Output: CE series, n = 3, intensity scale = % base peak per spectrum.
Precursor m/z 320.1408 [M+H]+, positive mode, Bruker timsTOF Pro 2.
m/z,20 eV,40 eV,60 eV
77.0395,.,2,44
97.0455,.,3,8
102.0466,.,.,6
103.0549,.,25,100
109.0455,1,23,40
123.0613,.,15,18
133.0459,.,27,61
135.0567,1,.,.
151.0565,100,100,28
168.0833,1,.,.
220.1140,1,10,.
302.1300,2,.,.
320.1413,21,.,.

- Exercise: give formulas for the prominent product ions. 220.1140 C13H15FNO+; 151.0565 C9H8FO+; 133.0459 C9H6F+; 123.0613 C8H8F+; 109.0455 C7H6F+
- What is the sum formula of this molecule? C16H18FN3O3
- Which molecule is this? 2-ethyl-5-fluoro-N-[(3S,4S)-4-(1H-pyrazol-4-yloxy)oxolan-3-yl]benzamide
- Putative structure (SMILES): CCc1ccc(F)cc1C(=O)NC1COCC1Oc1cn[nH]c1
